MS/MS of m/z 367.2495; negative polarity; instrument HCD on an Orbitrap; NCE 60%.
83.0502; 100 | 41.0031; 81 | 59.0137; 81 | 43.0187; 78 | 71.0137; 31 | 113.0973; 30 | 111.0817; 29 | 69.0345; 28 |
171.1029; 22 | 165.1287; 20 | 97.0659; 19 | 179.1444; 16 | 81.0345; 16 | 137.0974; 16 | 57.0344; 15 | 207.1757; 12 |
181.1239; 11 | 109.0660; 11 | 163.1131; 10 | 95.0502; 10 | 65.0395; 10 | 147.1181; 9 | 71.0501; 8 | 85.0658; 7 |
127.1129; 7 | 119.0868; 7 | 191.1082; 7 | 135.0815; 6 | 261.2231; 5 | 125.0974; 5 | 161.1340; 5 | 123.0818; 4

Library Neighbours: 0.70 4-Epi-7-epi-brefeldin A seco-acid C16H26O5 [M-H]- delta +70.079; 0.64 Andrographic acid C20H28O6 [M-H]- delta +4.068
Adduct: [M-H]-
Candidate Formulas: C21H36O5 (+1.4 ppm), C18H37FO6 (-1.7 ppm), C22H32N4O (-2.3 ppm), C15H37N4O4P (+4.2 ppm); 12 CHNOPSFCl formulas within 5 ppm
Formula: C21H36O5
Precursor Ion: C21H35O5-
Fragments: 83.0502 C5H7O-; 71.0137 C3H3O2-; 59.0137 C2H3O2-; 43.0187 C2H3O-; 41.0031 C2HO-
Diagnostic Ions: 59.0137 = acetate or sugar cross-ring ion
Class: Fatty Acyls / Eicosanoids
Smiles: CCCCCC(C)(O)C=CC1C(O)CC(O)C1CC=CCCCC(=O)O
Name: Carboprost
